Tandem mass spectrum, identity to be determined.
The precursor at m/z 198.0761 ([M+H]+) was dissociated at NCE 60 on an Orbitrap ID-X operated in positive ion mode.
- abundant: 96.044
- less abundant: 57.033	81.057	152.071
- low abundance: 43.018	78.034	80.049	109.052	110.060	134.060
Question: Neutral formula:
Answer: C9H11NO4
Question: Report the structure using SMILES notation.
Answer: CC(O)(Cn1ccccc1=O)C(=O)O
